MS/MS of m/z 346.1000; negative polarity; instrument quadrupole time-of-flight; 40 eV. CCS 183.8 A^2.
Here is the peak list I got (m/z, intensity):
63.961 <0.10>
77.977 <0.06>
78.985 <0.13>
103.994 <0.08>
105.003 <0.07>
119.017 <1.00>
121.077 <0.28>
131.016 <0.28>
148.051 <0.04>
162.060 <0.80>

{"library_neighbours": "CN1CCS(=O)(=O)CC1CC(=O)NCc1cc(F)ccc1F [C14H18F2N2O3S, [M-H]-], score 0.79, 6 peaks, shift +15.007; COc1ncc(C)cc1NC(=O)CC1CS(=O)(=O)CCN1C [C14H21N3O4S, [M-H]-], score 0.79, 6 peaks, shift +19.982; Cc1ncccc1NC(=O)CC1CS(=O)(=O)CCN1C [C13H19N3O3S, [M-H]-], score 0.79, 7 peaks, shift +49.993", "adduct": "[M+Cl]-", "formula": "C14H21N3O3S", "smiles": "C(=O)(CC1CS(=O)(=O)CCN1C)Nc1ccc(C)nc1C", "name": "N-(2,6-dimethylpyridin-3-yl)-2-(4-methyl-1,1-dioxo-1lambda6-thiomorpholin-3-yl)acetamide"}
